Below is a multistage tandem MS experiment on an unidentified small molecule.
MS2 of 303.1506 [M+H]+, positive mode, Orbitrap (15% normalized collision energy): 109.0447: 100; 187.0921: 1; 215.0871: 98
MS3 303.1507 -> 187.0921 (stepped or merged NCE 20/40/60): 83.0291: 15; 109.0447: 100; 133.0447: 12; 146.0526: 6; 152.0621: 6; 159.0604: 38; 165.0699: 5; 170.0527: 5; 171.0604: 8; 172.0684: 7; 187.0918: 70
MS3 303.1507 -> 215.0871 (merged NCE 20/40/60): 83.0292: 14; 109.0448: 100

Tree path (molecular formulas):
C17H20FN2O2+ -(C4H8N2O2)-> C13H12F+
C17H20FN2O2+ -(C3H8N2O)-> C14H12FO+
FORMULA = C17H19FN2O2
CLASS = Organic acids and derivatives > Carboxylic acids and derivatives > Amino acids, peptides, and analogues
SMILES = CC(NCc1ccc(OCc2ccccc2F)cc1)C(N)=O
NAME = Priralfinamide
